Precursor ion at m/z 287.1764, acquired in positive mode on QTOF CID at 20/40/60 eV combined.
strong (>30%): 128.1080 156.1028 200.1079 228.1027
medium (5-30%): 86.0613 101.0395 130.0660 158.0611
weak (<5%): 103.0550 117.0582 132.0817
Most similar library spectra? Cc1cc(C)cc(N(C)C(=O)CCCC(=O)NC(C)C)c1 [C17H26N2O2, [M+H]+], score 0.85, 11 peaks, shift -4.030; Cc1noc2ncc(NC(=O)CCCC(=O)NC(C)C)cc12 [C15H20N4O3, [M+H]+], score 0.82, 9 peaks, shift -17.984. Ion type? [M+H]+. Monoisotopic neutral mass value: 286.1681. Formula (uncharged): C17H22N2O2. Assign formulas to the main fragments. 228.1027 C14H14NO2+, 156.1028 C8H14NO2+, 128.1080 C7H14NO+. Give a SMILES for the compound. C#Cc1cccc(N(C)C(=O)CCCC(=O)NCCC)c1.
